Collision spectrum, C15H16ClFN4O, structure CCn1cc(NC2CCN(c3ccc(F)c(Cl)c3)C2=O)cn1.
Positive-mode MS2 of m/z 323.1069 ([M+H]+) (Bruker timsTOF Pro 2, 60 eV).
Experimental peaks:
69.045:100 83.048:39 83.060:67 84.068:74 95.061:97 96.056:59 111.080:40 122.041:26 123.049:42 128.991:60 129.999:28 148.056:36 156.002:49 158.017:87 212.028:43
Ion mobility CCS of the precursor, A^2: 181.4
